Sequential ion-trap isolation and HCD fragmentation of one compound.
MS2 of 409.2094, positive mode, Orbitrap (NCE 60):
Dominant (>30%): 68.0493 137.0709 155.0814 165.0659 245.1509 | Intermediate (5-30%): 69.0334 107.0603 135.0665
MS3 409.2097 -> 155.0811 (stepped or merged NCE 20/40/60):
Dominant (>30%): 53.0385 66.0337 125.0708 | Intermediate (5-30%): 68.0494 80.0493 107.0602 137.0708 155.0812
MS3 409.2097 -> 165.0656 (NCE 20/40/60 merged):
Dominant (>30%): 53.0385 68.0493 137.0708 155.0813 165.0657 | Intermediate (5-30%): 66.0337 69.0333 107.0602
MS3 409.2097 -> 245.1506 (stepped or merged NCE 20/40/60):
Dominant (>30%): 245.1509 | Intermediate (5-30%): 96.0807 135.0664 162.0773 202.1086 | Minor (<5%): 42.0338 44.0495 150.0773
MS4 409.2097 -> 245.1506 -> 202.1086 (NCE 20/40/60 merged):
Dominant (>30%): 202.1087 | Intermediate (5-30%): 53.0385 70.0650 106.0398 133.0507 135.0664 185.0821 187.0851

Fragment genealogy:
C20H25N8O2+ -(C12H16N6)-> C8H9N2O2+
C20H25N8O2+ -(C8H8N2O2)-> C12H17N6+ -(C2H5N)-> C10H12N5+
Give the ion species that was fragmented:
[M+H]+
Elemental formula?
C20H24N8O2
Annotated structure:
Cc1ncn(CC(=O)N2CC3CN(c4ncnc5c4ncn5C)CC3C2)c(=O)c1C
